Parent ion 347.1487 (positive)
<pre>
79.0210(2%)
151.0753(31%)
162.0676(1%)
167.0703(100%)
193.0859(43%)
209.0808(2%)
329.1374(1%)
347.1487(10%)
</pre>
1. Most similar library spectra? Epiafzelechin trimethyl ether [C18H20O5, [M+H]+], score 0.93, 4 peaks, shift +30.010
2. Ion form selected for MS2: [M+H]+
3. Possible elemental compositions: C17H24F2O3S (0.0 ppm), C19H22O6 (-0.6 ppm), C15H19ClN8 (-2.0 ppm); 37 CHNOPSFCl formulas within 5 ppm
4. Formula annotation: C19H22O6
5. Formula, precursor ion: C19H23O6+
6. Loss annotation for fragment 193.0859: C8H10O3
7. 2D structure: COc1cc(OC)c2c(c1)OC(c1ccc(OC)c(OC)c1)C(O)C2
8. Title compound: Catechin tetramethylether
9. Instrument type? Orbitrap ID-X
10. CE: NCE 15
